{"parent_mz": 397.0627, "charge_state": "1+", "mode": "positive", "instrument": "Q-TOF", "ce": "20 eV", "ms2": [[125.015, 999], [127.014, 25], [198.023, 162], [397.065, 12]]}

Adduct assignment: [M+H]+
Candidate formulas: C12H12ClF3N6O4 (-1.6 ppm), C17H17ClN2O5S (+1.9 ppm), C12H17N2O11P (-4.0 ppm), C17H10FN6O3P (+4.6 ppm), C12H11F3N4O8 (+6.4 ppm); 231 CHNOPSFCl formulas within 10 ppm
What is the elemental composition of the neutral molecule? C17H17ClN2O5S
Which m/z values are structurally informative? 125.015 = chlorobenzyl
SMILES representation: CNS(=O)(=O)c1ccc(C(=O)N(CC(=O)O)Cc2ccc(Cl)cc2)cc1
What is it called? 2-{N-[(4-chlorophenyl)methyl]-1-[4-(methylsulfamoyl)phenyl]formamido}acetic acid
